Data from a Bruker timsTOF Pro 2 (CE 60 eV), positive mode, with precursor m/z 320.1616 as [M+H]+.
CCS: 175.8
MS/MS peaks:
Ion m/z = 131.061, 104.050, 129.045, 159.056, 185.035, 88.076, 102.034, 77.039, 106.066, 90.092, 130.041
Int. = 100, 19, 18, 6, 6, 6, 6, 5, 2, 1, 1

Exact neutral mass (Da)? 319.1532
Proposed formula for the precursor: C16H22N3O4+
What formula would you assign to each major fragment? 159.056 C9H7N2O+; 131.061 C8H7N2+; 129.045 C8H5N2+
Which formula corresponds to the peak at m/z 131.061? C8H7N2+
From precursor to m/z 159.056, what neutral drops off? C7H15NO3
Notable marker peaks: 77.039 = phenyl
What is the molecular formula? C16H21N3O4
double_bond_equivalents: 8
Can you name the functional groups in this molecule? ester; alcohol; urea; benzene ring; indole
What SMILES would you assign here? CCOC(=O)c1[nH]c2ccccc2c1NC(=O)N(CC)CCO
So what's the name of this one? ethyl 3-{[ethyl(2-hydroxyethyl)carbamoyl]amino}-1H-indole-2-carboxylate
